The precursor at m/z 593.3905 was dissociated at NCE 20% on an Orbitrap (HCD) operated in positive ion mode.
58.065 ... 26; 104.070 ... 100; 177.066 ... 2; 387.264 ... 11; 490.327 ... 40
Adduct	[M+H]+
Formula	C31H52N4O7
Precursor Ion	C31H53N4O7+
Fragments	490.327 C27H44N3O5+, 387.264 C23H35N2O3+, 104.070 C4H10NO2+, 58.065 C3H8N+
Smiles	CCCCCCCCCCCCCC(=O)NC(COC(=O)CN(C)C)C(OC(=O)CN(C)C)c1ccc([N+](=O)[O-])cc1
